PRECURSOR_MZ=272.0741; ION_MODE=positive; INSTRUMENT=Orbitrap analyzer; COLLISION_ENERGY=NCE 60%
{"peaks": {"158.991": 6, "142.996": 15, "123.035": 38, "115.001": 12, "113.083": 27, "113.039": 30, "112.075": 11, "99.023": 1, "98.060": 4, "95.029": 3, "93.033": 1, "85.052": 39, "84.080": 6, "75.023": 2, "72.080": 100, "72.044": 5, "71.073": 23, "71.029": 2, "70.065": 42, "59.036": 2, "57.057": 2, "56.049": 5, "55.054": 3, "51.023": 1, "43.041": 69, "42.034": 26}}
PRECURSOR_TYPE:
[M+H]+
Which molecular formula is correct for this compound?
C12H14FNO3S
Parent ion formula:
C12H15FNO3S+
Propose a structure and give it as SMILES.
O=C(CS(=O)(=O)c1ccc(F)cc1)N1CCCC1
Known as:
2-(4-fluorobenzenesulfonyl)-1-(pyrrolidin-1-yl)ethan-1-one
